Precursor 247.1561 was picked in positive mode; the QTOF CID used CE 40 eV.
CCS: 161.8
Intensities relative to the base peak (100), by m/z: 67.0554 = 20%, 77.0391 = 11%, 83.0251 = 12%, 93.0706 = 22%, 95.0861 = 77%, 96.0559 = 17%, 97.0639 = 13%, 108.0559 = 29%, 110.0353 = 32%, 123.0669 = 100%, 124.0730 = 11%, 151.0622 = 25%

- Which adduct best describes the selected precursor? [M+H]+
- So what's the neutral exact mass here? 246.1481
- Empirical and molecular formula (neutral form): C13H18N4O
- RDBE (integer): 7
- Candidate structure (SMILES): O=C(C(C1CC1)C1CC1)N1CCn2ncnc2C1
